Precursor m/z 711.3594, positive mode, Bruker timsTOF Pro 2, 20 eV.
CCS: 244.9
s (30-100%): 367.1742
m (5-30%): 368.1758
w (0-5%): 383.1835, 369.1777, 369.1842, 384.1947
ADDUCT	[2M+Na]+
FORMULA	C18H24N4O3
